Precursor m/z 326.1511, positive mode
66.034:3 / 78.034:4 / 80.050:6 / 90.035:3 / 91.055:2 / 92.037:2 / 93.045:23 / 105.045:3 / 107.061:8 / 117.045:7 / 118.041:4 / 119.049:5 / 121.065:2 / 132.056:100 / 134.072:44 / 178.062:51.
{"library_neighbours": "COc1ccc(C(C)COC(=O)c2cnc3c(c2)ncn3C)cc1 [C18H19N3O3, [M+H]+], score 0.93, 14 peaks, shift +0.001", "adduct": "[M+H]+", "neutral_mass": "325.1426", "candidate_formulas": "C18H19N3O3 (+3.6 ppm), C13H25FNO5P (-5.0 ppm), C15H23ClF3NO (+5.5 ppm); 36 CHNOPSFCl formulas within 10 ppm", "formula": "C18H19N3O3", "precursor_ion": "C18H20N3O3+", "fragments": "178.062 C8H8N3O2+, 134.072 C7H8N3+, 132.056 C7H6N3+, 119.049 C8H7O+, 118.041 C6H4N3+, 117.045 C7H5N2+", "smiles": "COc1ccccc1CC(C)OC(=O)c1cnc2c(c1)ncn2C", "instrument": "Bruker timsTOF Pro 2", "collision_energy": "60 eV", "ccs": "182.2"}
